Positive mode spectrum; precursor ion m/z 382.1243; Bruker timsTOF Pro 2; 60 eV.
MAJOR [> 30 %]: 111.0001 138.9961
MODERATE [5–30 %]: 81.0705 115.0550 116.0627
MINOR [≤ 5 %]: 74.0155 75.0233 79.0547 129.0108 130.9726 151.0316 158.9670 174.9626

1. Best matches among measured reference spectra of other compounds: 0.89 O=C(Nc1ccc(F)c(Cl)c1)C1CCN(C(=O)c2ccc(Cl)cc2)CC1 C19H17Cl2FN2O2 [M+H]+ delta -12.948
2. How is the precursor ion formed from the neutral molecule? [M+H]+
3. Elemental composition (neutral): C19H24ClNO3S
4. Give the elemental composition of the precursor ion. C19H25ClNO3S+
5. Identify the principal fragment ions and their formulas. 111.0001 C6H4Cl+; 81.0705 C6H9+; 75.0233 C6H3+
6. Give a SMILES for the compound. C1CC1(C(=O)NC1CC1C1CCCCC1)S(=O)(=O)c1ccc(Cl)cc1
